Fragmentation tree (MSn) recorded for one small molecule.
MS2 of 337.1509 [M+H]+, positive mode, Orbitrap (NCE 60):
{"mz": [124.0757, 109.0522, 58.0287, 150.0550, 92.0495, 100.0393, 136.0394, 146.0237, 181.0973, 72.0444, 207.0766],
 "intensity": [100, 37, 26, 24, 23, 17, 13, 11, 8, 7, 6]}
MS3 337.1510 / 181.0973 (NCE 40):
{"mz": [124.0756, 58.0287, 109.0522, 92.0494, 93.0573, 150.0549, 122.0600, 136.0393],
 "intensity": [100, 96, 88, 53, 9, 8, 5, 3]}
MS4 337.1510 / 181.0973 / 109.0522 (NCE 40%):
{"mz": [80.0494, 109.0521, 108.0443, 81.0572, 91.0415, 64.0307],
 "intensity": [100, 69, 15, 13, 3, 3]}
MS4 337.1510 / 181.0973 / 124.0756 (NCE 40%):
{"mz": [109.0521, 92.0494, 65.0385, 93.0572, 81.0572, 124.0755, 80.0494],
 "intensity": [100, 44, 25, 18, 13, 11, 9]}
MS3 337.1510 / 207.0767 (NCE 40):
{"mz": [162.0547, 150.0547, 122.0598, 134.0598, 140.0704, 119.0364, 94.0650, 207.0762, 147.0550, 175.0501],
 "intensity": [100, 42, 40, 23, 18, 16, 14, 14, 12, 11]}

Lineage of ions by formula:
C15H21N4O5+, minus C6H8N2O3 gives C9H13N2O2+, minus C2H3NO gives C7H10NO+
C15H21N4O5+, minus C5H10N2O2 gives C10H11N2O3+
Give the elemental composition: C15H20N4O5
Top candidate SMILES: CNC(=O)c1ccc(OC)c(NC(=O)CNC(=O)CNC(C)=O)c1
